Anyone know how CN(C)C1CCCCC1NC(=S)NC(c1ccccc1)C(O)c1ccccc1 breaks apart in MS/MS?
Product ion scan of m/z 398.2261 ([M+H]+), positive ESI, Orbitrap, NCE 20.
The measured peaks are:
- major [> 30 %]: 143.1538 / 185.1103 / 353.1677 / 398.2260
- moderate [5–30 %]: 126.1276 / 157.0790 / 335.1578 / 364.2372
